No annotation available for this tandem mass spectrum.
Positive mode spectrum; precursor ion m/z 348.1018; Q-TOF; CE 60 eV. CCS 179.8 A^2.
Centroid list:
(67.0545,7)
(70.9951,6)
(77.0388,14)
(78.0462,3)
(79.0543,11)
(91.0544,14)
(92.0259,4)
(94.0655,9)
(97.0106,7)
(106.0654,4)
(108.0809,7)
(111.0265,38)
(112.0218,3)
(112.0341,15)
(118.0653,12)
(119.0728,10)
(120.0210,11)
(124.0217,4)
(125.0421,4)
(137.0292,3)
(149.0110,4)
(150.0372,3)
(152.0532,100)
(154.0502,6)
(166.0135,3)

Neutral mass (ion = [M+H]+): 348.1018 - 1.0073 = 347.0945 Da.
Accurate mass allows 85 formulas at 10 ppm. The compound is C16H17N3O4S (+1.6 ppm, 10 rings plus double bonds).
Breaking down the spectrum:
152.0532 C8H10NS+, loss of C8H8N2O4
149.0110 C7H3NO3+, loss of C9H15N2OS
124.0217 C6H6NS+, loss of C10H12N2O4
119.0728 C8H9N+, loss of C8H9N2O4S
118.0653 C8H8N+, loss of C8H10N2O4S
108.0809 C7H10N+, loss of C9H8N2O4S
79.0543 C6H7+, loss of C10H11N3O4S
77.0388 C6H5+, loss of C10H13N3O4S; phenyl
67.0545 C5H7+, loss of C11H11N3O4S
Verdict: CN(Cc1nc2c(s1)CCCC2)C(=O)c1cccc([N+](=O)[O-])c1O (formula C16H17N3O4S).
